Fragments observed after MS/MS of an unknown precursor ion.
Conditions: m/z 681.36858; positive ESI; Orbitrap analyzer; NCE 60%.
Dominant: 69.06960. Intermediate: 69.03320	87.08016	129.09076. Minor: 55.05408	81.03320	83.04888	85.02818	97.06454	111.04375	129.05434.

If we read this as [M+H]+, the neutral should be 681.36858 - 1.0073 = 680.3613 Da.
311 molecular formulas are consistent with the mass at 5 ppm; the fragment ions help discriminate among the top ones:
C37H49F5N2O4 +0.1 ppm, 100%
C45H48N2O4 -0.2 ppm, 100%
C30H52N10O4S2 -0.2 ppm, 100%
C38H58Cl2O6 +0.4 ppm, 100%
C32H56O15 -0.9 ppm, 100%
Candidate C32H56O15 preferred (-0.9 ppm, RDBE 5); candidates such as C45H48N2O4 achieve the same coverage only with more heteroatom kinds.
Annotated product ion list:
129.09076 C7H13O2+, loss of C25H44O13
111.04375 C6H7O2+, loss of C26H50O13
87.08016 C5H11O+, loss of C27H46O14
83.04888 C5H7O+, loss of C27H50O14
69.06960 C5H9+, loss of C27H48O15
69.03320 C4H5O+, loss of C28H52O14
Cleavage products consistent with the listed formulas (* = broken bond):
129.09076 *C(OC(C)=O)C(C)CC
Q: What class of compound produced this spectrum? Organic acids and derivatives > Peptidomimetics > Depsipeptides
Spectrum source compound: CCC(C)C(OC(C)=O)C(=O)OC(C(=O)OC(C(=O)OC(C(=O)OCC(O)C(O)C(O)C(O)CO)C(C)CC)C(C)CC)C(C)CC, C32H56O15.
